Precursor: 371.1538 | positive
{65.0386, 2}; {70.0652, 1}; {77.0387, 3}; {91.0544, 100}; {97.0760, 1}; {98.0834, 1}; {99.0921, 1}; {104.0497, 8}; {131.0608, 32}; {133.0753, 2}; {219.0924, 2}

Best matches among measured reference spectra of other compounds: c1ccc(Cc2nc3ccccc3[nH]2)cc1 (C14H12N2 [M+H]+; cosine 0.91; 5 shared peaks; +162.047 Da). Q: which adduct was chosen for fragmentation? [M+H]+. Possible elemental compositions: C20H28Cl2O2 (-0.3 ppm), C19H22N4O2S (+0.5 ppm), C16H26ClF3N2S (+2.1 ppm), C19H27FO2S2 (+7.8 ppm), C14H20F2N8S (-9.3 ppm); 88 CHNOPSFCl formulas within 10 ppm. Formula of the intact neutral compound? C19H22N4O2S. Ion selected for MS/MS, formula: C19H23N4O2S+. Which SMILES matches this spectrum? O=S(=O)(Cc1ccccc1)N1CCN(Cc2nc3ccccc3[nH]2)CC1. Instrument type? Bruker timsTOF Pro 2. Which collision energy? 60 eV. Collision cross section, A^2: 185.4.
